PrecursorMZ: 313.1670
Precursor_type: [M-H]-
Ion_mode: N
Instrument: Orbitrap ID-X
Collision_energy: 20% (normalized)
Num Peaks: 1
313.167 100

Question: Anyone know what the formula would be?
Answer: C17H22N4O2
Question: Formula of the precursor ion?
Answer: C17H21N4O2-
